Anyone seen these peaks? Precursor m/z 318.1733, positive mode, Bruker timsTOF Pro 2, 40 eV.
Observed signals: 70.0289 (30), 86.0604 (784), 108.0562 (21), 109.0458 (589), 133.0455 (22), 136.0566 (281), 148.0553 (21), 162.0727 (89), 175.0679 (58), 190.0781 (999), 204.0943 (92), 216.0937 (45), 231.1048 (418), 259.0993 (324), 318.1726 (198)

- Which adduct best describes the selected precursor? [M+H]+
- What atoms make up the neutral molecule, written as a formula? C16H20FN5O
- Structure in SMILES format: CCN(C)C(=O)N1CCn2c(Cc3ccccc3F)nnc2C1
- Compound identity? N-ethyl-3-[(2-fluorophenyl)methyl]-N-methyl-5H,6H,7H,8H-[1,2,4]triazolo[4,3-a]pyrazine-7-carboxamide
